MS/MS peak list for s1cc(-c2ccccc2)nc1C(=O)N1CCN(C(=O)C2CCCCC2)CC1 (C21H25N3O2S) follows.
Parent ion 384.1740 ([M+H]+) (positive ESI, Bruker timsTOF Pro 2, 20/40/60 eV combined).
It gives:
strong (>30%): 274.101 [C14H16N3OS+] 231.059 [C12H11N2OS+]
medium (5-30%): 384.174 [C21H26N3O2S+] 276.099 188.017 [C10H6NOS+] 187.033 [C10H7N2S+] 162.038 [C9H8NS+] 160.022 [C9H6NS+] 83.086 [C6H11+]
weak (<5%): 257.075 [C14H13N2OS+] 256.091 [C14H14N3S+] 233.055 133.011 113.072 [C5H9N2O+]
Collision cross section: 189.9
